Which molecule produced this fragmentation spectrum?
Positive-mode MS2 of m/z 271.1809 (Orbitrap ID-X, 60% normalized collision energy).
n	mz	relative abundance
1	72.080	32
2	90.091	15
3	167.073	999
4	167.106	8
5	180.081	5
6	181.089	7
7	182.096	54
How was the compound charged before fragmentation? [M+H]+. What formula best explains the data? C17H22N2O. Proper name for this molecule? UNII-WC177DTO9Q. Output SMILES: CN(C)CCOC(C)(c1ccccc1)c1ccccn1.
